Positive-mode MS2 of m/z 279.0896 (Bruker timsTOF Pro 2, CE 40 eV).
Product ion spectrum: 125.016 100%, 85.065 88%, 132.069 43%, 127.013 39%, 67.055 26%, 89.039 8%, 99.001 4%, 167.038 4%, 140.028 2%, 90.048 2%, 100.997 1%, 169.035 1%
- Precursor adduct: [M+H]+
- What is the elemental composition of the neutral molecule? C14H15ClN2O2
- Main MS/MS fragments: 167.038 C8H8ClN2+; 132.069 C8H8N2+; 125.016 C7H6Cl+; 89.039 C7H5+; 85.065 C5H9O+; 67.055 C5H7+
- Do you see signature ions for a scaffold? 125.016 = chlorobenzyl
- Anyone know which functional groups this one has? benzene ring, aryl chloride
- Which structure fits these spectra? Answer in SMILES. n1oc(C2CCC(C)O2)nc1Cc1ccc(Cl)cc1
